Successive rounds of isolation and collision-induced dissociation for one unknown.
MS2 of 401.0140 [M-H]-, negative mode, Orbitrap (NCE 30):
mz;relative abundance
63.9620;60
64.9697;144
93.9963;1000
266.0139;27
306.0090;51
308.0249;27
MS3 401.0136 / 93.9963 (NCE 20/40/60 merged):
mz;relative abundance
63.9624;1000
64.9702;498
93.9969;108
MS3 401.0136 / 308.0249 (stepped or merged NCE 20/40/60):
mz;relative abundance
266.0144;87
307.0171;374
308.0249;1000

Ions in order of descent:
C16H15Cl2N2O4S-, minus C15H11Cl2NO2 gives CH4NO2S-
C16H15Cl2N2O4S-, minus CH3NO2S gives C15H12Cl2NO2-
Anyone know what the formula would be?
C16H16Cl2N2O4S
Which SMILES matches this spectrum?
CNS(=O)(=O)c1cc(C(=O)N2CCc3c(Cl)cc(Cl)cc3C2)c(C)o1
Assigned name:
4-(5,7-dichloro-1,2,3,4-tetrahydroisoquinoline-2-carbonyl)-N,5-dimethylfuran-2-sulfonamide
